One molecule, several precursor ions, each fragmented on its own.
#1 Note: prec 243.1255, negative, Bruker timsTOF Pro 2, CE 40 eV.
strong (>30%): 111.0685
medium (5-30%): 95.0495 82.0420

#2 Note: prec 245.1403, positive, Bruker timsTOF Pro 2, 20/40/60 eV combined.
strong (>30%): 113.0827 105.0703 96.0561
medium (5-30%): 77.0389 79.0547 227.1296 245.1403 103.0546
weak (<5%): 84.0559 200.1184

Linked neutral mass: 244.1328 from 243.1255 as [M-H]-, 244.1330 from 245.1403 as [M+H]+
Question: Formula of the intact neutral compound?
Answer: C13H16N4O
Question: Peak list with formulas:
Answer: from the [M+H]+ precursor, 113.0827 C4H9N4+; 105.0703 C8H9+; 96.0561 C4H6N3+; 79.0547 C6H7+; 77.0389 C6H5+
Question: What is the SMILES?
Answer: Cc1cccc(CC(=O)NCc2n[nH]c(C)n2)c1
